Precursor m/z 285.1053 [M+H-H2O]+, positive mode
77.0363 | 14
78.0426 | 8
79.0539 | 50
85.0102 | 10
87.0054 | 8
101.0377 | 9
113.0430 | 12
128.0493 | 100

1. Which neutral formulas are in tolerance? C16H18N2O2S (-1.0 ppm), C10H21Cl2FN4O (+3.1 ppm), C11H21F3N2S2 (-4.1 ppm), C13H20Cl2N4 (+6.9 ppm), C8H19FN4O5S (+8.5 ppm); 48 CHNOPSFCl formulas within 10 ppm
2. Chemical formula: C16H18N2O2S
3. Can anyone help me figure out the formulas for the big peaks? 128.0493 C9H6N+, 113.0430 C6H9S+, 79.0539 C6H7+
4. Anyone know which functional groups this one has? amide; alcohol; thioether; benzene ring; pyridine
5. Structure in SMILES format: C(=O)(NCC1(O)CCSCC1)c1ccc2ccccc2n1
6. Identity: N-[(4-hydroxythian-4-yl)methyl]quinoline-2-carboxamide
7. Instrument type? Bruker timsTOF Pro 2
8. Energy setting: 40 eV
9. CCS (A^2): 174.2
